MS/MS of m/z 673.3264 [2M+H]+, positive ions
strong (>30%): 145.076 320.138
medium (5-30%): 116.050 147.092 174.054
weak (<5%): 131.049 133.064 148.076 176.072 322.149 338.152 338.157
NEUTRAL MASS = 336.1586
FORMULA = C19H20N4O2
FRAGMENTS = 320.138 C19H18N3O2+; 145.076 C9H9N2+; 116.050 C8H6N+
RDBE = 12
GROUPS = amide; nitrile; urea; benzene ring
SMILES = CN(Cc1cccc(C#N)c1)C(=O)NCCc1cccc(C(N)=O)c1
INSTRUMENT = Bruker timsTOF Pro 2
COLLISION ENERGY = 60 eV
CCS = 244.3
